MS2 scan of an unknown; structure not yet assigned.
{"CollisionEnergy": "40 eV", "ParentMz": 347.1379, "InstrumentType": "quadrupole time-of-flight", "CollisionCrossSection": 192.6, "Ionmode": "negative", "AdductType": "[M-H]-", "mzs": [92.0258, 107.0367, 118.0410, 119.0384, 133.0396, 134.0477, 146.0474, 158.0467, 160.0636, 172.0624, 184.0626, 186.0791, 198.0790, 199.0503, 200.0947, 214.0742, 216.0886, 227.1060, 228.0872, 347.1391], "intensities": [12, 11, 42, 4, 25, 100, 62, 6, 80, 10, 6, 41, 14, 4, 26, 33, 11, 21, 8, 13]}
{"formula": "C17H16N8O", "smiles": "c1ccc(-c2noc(C3CCN(c4ncnc5nc[nH]c45)CC3)n2)nc1", "name": "6-{4-[3-(pyridin-2-yl)-1,2,4-oxadiazol-5-yl]piperidin-1-yl}-7H-purine"}
